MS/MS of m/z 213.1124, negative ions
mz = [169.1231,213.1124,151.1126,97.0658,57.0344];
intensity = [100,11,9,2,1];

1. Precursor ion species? [M-H]-
2. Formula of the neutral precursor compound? C11H18O4
3. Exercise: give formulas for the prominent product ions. 169.1231 C10H17O2-; 151.1126 C10H15O-
4. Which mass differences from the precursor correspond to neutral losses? CO2 (carbon dioxide) to 169.1231
5. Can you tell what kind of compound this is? Lipids and lipid-like molecules > Fatty Acyls > Fatty acids and conjugates
6. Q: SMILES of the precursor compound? O=C(O)C=CCCCCCCCC(=O)O
7. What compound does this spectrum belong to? (E)-2-Undecenedioic acid
8. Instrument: Orbitrap ID-X, MSn scans merged into one pseudo-MS2
9. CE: NCE 20/30/40/60 merged
